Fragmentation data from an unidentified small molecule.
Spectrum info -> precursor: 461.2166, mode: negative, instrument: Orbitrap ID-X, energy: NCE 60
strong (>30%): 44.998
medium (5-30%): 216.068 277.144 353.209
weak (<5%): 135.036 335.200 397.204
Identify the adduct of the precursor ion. [M+HCOO]-
Empirical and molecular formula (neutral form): C24H32O6
Canonical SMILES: CC12CCC(O)CC1CCC1C2C(O)C(=O)C2(C)C(c3ccc(=O)oc3)CCC12O
Proper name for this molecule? Arenobufagin
Taxonomic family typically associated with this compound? Bufonidae
